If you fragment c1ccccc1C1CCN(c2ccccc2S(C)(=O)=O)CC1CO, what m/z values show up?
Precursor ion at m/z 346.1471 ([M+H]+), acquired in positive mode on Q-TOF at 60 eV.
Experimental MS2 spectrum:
"Mass","Relative"
"91.055","100"
"92.050","27"
"104.050","55"
"105.057","32"
"115.055","41"
"117.070","41"
"118.066","63"
"128.062","27"
"129.070","29"
"130.066","42"
"144.081","62"
"184.043","29"
